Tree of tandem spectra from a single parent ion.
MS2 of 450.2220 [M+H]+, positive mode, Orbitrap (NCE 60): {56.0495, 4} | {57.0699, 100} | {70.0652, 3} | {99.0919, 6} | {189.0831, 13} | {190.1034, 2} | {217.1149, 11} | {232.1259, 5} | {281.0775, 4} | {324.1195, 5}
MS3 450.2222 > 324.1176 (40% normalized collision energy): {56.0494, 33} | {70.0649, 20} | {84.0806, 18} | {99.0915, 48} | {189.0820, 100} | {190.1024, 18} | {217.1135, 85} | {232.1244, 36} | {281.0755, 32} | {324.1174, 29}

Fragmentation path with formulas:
C23H33FN3O3S+ -(C8H14O)-> C15H19FN3O2S+
{"formula": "C23H32FN3O3S", "smiles": "O=S1(=O)N=C(N2CCCN(C(=O)C(CCC)CCC)CC2)C(C)=C1c1ccc(F)cc1", "name": "1-{4-[5-(4-FLUOROPHENYL)-4-METHYL-1,1-DIOXIDO-3-ISOTHIAZOLYL]-1,4-DIAZEPAN-1-YL}-2-PROPYL-1-PENTANONE"}
